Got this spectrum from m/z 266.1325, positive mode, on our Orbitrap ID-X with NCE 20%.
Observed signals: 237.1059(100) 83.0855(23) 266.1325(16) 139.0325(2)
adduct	[M+H]+
formula	C13H19N3OS
fragments	237.1059 C12H17N2OS+, 83.0855 C6H11+
groups	amide; secondary amine; thiazole
smiles	C1CCC(C)(C(=O)Nc2nc3c(s2)CNCC3)C1
